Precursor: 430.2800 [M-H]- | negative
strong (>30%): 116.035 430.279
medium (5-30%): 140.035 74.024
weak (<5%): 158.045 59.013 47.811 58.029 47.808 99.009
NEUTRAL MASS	431.2883
CANDIDATE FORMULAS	C15H38FN7O6 (+1.2 ppm), C22H41NO7 (-2.4 ppm), C18H38ClN9O (-3.5 ppm); 18 CHNOPSFCl formulas within 5 ppm
FORMULA	C22H41NO7
DIAGNOSTIC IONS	74.024 = glycinate
CLASS	Ceramides
NP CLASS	Fatty acids > Sphingolipids > Sphingoid bases
SMILES	CCCCCCC(O)CCCCCCC=CC(O)C(O)C(O)C(NC(C)=O)C(=O)O
NAME	Sphingofungin D
REPORTED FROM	Aspergillus fumigatus
INSTRUMENT	Orbitrap ID-X
COLLISION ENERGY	NCE 20
